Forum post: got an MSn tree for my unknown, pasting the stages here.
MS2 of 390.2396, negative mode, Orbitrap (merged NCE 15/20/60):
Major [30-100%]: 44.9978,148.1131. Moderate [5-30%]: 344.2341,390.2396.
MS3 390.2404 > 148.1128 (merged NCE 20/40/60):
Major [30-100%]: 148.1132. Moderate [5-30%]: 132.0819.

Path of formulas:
C21H32N3O4- -(C11H18N2O4)-> C10H14N-
ADDUCT: [M+HCOO]-
FORMULA: C20H31N3O2
SMILES: CC(C)(C)c1ccc(NC(=O)NCC2(N3CCOCC3)CCC2)cc1
